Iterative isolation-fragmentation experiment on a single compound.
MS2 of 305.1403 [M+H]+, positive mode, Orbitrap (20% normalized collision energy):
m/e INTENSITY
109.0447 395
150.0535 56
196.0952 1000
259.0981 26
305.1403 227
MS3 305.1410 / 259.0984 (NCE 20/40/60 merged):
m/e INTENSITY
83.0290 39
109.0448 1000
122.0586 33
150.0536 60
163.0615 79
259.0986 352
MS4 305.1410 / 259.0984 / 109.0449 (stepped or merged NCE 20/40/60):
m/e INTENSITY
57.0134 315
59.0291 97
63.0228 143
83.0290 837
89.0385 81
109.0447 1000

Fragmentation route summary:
C15H18FN4O2+, minus C2H6O gives C13H12FN4O+, minus C6H6N4O gives C7H6F+
What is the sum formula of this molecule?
C15H17FN4O2
What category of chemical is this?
Benzene and substituted derivatives / Benzylamines
Report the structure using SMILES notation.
CCOC(=O)Nc1ccc(NCc2ccc(F)cc2)nc1N
Which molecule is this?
Flupirtine
